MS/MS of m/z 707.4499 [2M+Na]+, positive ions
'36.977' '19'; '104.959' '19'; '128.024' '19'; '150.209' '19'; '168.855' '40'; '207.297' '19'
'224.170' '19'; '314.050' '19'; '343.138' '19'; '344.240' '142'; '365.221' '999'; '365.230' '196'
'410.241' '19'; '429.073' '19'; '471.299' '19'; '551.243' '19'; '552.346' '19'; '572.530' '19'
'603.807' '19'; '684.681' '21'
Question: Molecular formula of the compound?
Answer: C21H30N2O2
Question: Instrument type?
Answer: Bruker timsTOF Pro 2
Question: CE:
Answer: 60 eV
Question: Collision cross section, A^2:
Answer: 252.5
